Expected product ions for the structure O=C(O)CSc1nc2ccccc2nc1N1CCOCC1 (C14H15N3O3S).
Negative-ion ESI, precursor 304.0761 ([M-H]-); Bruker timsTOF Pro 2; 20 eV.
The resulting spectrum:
{"data": {"159.0585": 7, "172.0888": [7, "C10H10N3-"], "181.0656": 7, "190.0232": 5, "191.0278": [46, "C9H7N2OS-"], "196.0859": 7, "200.0844": [5, "C11H10N3O-"], "202.0973": [7, "C11H12N3O-"], "230.0927": 80, "260.0857": [100, "C13H14N3OS-"]}}
CCS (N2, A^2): 187.7
